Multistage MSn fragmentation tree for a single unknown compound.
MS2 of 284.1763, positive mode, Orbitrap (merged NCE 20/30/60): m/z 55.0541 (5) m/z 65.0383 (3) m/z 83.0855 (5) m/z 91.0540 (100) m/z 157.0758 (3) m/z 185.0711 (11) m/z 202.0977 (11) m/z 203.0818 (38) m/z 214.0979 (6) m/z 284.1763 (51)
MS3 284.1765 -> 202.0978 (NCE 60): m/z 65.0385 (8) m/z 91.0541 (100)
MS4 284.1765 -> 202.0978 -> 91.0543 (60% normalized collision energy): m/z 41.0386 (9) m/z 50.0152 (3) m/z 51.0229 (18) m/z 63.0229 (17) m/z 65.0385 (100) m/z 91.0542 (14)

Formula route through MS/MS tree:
C17H22N3O+ -(C6H10)-> C11H12N3O+ -(C4H5N3O)-> C7H7+
1. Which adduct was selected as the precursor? [M+H]+
2. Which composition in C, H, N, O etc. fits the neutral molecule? C17H21N3O
3. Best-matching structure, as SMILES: CC1(C)CCCN1C(=O)c1ccn(Cc2ccccc2)n1
